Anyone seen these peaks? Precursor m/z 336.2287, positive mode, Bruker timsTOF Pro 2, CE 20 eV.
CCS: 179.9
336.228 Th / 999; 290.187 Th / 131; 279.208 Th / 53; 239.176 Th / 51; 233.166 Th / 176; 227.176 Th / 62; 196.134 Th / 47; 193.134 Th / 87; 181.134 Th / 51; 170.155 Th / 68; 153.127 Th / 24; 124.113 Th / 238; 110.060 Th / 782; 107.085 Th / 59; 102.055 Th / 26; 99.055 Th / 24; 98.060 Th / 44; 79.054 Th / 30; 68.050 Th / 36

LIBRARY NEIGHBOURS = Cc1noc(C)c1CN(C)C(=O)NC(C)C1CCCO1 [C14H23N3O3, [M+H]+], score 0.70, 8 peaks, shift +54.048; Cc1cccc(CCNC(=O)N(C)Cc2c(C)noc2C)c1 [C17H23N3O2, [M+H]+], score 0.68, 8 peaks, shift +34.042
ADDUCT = [M+H]+
FORMULA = C18H29N3O3
PRECURSOR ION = C18H30N3O3+
FRAGMENTS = 290.187 C16H24N3O2+, 193.134 C11H17N2O+, 170.155 C10H20NO+, 124.113 C8H14N+, 110.060 C6H8NO+
NEUTRAL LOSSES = C2H6O (ethanol) to 290.187
SMILES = CCOC1CC(NC(=O)N(C)Cc2c(C)noc2C)C12CCCC2
NAME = 1-[(3,5-dimethyl-1,2-oxazol-4-yl)methyl]-3-{3-ethoxyspiro[3.4]octan-1-yl}-1-methylurea
